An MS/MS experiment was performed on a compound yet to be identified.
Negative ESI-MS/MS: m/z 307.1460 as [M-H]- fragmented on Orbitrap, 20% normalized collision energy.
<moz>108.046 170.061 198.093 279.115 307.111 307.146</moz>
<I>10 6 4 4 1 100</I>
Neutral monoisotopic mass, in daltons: 308.1525. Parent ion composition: C19H19N2O2-. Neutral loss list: C2H4 (ethylene) to 279.115. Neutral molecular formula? C19H20N2O2. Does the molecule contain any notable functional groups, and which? amide; benzene ring; indole. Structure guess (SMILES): CCOc1ccccc1NC(=O)CCc1cccc2[nH]ccc12. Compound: N-(2-ETHOXYPHENYL)-3-(1H-INDOL-4-YL)PROPANAMIDE.
